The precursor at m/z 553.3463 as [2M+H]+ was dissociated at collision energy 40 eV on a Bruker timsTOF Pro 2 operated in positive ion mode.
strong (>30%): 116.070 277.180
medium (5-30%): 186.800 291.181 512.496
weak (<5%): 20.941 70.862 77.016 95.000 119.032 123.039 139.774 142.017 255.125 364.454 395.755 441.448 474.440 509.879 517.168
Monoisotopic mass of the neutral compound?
276.1699
Deduce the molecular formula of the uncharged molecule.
C13H20N6O
Best-matching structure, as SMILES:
CC(C)Cc1cc(C(=O)NCc2nnc(C)n2C)[nH]n1
